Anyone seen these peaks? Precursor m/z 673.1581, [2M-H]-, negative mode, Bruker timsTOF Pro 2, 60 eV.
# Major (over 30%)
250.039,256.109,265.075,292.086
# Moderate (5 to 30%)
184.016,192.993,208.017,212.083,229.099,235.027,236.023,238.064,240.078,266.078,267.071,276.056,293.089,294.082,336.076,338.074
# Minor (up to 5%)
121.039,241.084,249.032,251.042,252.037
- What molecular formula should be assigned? C15H16ClN3O4
- Formula, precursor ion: C30H31Cl2N6O8-
- List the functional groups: carboxylic acid, amide, methoxy, benzene ring, pyrazole, aryl chloride
- Record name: 2-[4-(4-chloro-3-methoxybenzamido)-1H-pyrazol-1-yl]-2-methylpropanoic acid
- Translate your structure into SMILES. O=C(Nc1cnn(C(C)(C)C(=O)O)c1)c1ccc(Cl)c(OC)c1
